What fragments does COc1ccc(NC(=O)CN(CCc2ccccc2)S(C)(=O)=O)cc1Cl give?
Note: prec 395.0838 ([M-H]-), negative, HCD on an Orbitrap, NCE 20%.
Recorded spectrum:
#1 78.9853 <10> CH3O2S-
#2 133.9910 <4> C3H4NO3S-
#3 213.0428 <6> C9H10ClN2O2-
#4 238.0535 <7> C11H12NO3S-
#5 291.0203 <100> C10H12ClN2O4S-
#6 317.1054 <10> C17H18ClN2O2-
#7 395.0833 <3> C18H20ClN2O4S-
